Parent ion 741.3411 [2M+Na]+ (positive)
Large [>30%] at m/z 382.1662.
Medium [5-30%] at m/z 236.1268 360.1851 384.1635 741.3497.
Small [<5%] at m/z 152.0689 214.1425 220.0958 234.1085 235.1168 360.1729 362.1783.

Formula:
C17H29NO5S
Fragment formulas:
382.1662 C17H29NNaO5S+; 236.1268 C11H19NNaO3+
List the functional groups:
carboxylic acid; amide; sulfone; pyrrolidine
Resolved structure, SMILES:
CC(C)C(C(=O)N1CCC(C)(C(=O)O)C1)S(=O)(=O)C1CCCCC1
Instrument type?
Bruker timsTOF Pro 2
Which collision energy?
stepped 20/40/60 eV
CCS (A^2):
260.1
